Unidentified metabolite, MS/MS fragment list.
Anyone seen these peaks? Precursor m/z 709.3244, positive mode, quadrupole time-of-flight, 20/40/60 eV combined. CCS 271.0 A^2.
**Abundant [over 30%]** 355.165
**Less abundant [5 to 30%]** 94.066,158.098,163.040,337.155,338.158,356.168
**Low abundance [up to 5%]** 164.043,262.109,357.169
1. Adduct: [2M+H]+
2. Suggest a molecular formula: C20H22N2O4
3. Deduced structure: O=C(c1ccc2c(c1)OCCO2)N1CCC(O)(Cc2ccncc2)CC1
4. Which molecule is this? 1-(2,3-dihydro-1,4-benzodioxine-6-carbonyl)-4-[(pyridin-4-yl)methyl]piperidin-4-ol
